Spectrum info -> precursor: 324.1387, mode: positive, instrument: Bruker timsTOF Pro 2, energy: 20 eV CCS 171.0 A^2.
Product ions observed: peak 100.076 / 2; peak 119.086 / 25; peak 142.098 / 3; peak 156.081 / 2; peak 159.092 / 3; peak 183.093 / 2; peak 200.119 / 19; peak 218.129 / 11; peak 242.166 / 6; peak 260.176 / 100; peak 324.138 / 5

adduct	[M+H]+
formula	C15H21N3O3S
smiles	CCCn1c(CO)nnc1S(=O)(=O)Cc1c(C)cccc1C
